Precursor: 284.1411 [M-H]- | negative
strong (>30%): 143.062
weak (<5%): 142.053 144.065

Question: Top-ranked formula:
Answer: C16H19N3O2
Question: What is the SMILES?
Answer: O=C(NCC1(CO)CCC1)c1c[nH]c(-c2ccccc2)n1
Question: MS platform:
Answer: Bruker timsTOF Pro 2
Question: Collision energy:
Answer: 60 eV
Question: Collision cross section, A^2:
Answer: 178.4
